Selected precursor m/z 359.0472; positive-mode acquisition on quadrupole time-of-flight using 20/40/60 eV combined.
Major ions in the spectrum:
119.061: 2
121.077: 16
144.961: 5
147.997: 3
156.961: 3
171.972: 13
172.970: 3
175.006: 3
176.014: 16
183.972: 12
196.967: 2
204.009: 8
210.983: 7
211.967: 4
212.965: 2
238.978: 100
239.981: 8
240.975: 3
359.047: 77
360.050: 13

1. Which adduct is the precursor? [M+H]+
2. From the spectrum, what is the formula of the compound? C17H12Cl2N4O
3. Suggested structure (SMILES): O=C(c1cnn(-c2ccc(Cl)cc2Cl)c1)N1CCc2cnccc21
